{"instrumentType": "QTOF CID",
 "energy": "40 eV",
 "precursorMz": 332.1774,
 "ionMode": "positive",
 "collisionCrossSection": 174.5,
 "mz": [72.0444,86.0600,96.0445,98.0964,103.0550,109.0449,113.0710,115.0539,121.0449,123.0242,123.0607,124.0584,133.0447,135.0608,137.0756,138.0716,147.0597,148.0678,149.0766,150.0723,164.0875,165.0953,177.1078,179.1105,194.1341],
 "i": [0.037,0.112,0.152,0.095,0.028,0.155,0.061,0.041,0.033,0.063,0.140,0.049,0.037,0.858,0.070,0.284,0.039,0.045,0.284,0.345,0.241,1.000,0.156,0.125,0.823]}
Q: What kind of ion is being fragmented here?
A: [M+H]+
Q: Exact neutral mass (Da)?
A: 331.1696
Q: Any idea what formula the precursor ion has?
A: C18H23FN3O2+
Q: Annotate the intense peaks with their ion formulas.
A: 194.1341 C12H17FN+; 165.0953 C10H12FN+; 164.0875 C10H11FN+; 149.0766 C10H10F+; 135.0608 C9H8F+
Q: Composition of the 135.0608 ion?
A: C9H8F+
Q: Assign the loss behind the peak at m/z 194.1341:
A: C6H6N2O2
Q: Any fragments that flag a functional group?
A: 109.0449 = fluorobenzyl
Q: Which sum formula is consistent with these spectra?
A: C18H22FN3O2
Q: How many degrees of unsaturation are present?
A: 9
Q: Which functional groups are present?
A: urea; benzene ring; aryl fluoride
Q: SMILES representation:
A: Cc1noc(C)c1NC(=O)NC1(C(C)(C)c2ccc(F)cc2)CC1
